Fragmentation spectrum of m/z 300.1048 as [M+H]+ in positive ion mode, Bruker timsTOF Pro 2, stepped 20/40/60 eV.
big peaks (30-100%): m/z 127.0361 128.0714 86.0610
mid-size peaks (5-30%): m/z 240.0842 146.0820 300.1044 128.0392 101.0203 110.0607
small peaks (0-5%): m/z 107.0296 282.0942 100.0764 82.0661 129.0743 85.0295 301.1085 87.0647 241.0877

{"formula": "C14H15F2NO4", "fragments": "282.0942 C14H14F2NO3+, 240.0842 C12H12F2NO2+, 146.0820 C6H12NO3+, 128.0714 C6H10NO2+, 127.0361 C7H5F2+, 107.0296 C7H4F+, 100.0764 C5H10NO+, 86.0610 C4H8NO+", "smiles": "O=C(O)CC1CN(C(=O)Cc2cc(F)ccc2F)CCO1"}
